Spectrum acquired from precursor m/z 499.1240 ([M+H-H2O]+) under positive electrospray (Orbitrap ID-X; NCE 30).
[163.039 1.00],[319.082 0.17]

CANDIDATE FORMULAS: C28H25N2O4PS (0.0 ppm), C15H33O15PS (-0.9 ppm), C21H29ClN4O5S2 (+1.0 ppm), C25H24O12 (+1.0 ppm), C18H20F4N10S2 (+4.4 ppm); 284 CHNOPSFCl formulas within 5 ppm
FORMULA: C25H24O12
PRECURSOR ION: C25H23O11+
FRAGMENTS: 319.082 C16H15O7+, 163.039 C9H7O3+
NP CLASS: Shikimates and Phenylpropanoids; Phenylpropanoids (C6-C3)
SMILES: O=C(C=Cc1ccc(O)c(O)c1)OC1CC(O)(C(=O)O)CC(OC(=O)C=Cc2ccc(O)c(O)c2)C1O
NAME: Dicaffeoylquinic acid
